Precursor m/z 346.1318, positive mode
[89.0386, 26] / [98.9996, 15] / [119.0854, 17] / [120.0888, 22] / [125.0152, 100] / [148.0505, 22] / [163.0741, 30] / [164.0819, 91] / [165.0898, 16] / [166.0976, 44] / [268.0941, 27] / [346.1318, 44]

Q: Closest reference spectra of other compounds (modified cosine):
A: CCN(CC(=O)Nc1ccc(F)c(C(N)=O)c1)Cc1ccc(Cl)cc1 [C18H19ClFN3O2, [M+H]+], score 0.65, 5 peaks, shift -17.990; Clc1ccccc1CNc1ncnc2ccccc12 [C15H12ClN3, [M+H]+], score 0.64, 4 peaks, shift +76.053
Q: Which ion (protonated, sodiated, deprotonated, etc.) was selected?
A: [M+H]+
Q: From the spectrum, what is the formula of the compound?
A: C18H20ClN3O2
Q: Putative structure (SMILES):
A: CC(Cc1cccc(Cl)c1)C(=O)N1CCc2nn(C)c(=O)cc2C1
Q: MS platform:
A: Orbitrap ID-X, MSn scans merged into one pseudo-MS2
Q: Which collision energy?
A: NCE 20/40/45/60 merged
